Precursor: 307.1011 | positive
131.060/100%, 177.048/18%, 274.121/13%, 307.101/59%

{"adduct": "[M+H]+", "neutral_mass": "306.0939", "candidate_formulas": "C17H14N4S (-0.3 ppm), C13H19FO5S (+0.3 ppm), C7H20FN4O4PS (+3.7 ppm); 27 CHNOPSFCl formulas within 5 ppm", "formula": "C17H14N4S", "smiles": "c12ccccc1nc(CSc1nc(C)nc3ccccc13)[nH]2", "instrument": "Orbitrap ID-X", "collision_energy": "NCE 20"}
